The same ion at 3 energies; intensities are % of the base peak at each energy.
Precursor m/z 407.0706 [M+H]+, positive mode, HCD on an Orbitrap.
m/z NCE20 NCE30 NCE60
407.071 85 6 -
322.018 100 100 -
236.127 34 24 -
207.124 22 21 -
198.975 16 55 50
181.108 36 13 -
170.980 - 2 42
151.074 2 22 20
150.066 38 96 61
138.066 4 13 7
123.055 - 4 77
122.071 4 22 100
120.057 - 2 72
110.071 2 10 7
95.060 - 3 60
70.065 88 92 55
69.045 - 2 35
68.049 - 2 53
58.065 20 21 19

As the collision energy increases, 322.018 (C13H13BrN3O2+) gives way to 122.071 (C6H8N3+) as the dominant ion.
- Major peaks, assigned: 322.018 C13H13BrN3O2+; 207.124 C10H15N4O+; 198.975 C8H8BrO+; 181.108 C8H13N4O+; 170.980 C7H8Br+; 151.074 C7H9N3O+; 150.066 C7H8N3O+; 138.066 C6H8N3O+
- Give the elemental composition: C17H19BrN4O3
- SMILES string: CC(Oc1ccc(Br)cc1)C(=O)Nc1cnn(CC(=O)NC2CC2)c1
